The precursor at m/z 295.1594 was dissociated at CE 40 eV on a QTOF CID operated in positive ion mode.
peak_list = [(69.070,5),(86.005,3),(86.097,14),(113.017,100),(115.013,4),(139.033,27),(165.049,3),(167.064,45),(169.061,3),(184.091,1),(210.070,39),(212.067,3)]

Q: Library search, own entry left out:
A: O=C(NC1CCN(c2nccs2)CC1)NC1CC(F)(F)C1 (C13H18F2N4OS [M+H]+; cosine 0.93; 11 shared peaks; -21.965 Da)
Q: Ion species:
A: [M+H]+
Q: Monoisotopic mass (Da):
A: 294.1514
Q: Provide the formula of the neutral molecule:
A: C14H22N4OS
Q: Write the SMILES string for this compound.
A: CC1(C)CC1NC(=O)NC1CCN(c2nccs2)CC1
